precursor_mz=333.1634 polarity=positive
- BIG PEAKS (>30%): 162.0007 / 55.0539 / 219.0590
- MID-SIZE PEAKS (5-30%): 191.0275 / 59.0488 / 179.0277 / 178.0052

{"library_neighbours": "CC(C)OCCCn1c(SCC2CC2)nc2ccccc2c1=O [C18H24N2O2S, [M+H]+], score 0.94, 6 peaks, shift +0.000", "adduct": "[M+H]+", "candidate_formulas": "C16H18F2N6 (+0.1 ppm), C18H24N2O2S (+0.8 ppm), C13H25ClN6S (+3.4 ppm); 28 CHNOPSFCl formulas within 5 ppm", "formula": "C18H24N2O2S", "fragments": "219.0590 C11H11N2OS+; 191.0275 C9H7N2OS+; 162.0007 C8H4NOS+; 59.0488 C3H7O+; 55.0539 C4H7+", "smiles": "CC(C)(C)C1CCc2c(sc(NC(=O)C3CCCO3)c2C#N)C1", "instrument": "Orbitrap ID-X", "collision_energy": "60% (normalized)"}
